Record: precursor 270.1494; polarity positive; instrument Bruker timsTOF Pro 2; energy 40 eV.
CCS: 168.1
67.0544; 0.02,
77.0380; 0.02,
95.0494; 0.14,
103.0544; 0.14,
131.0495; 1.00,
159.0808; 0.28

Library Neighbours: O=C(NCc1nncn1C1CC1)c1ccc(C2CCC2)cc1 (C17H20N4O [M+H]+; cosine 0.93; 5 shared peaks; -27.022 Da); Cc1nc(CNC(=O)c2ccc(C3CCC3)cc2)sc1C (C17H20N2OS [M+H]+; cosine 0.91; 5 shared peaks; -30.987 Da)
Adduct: [M+H-NH3]+
Formula: C17H22N2O2
Fragments: 159.0808 C11H11O+, 131.0495 C9H7O+, 103.0544 C8H7+, 95.0494 C6H7O+
Diagnostic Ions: 77.0380 = phenyl
Groups: amide; benzene ring
Smiles: O=C(N)C1CCCC1NC(=O)c1ccc(C2CCC2)cc1
